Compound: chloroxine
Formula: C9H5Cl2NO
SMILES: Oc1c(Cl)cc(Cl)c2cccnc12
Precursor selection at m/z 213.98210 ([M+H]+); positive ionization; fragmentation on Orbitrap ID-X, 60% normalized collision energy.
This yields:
115.04176	96
122.99972	268
150.01065	999
151.01849	420
164.99783	61
179.01352	825
213.98256	416
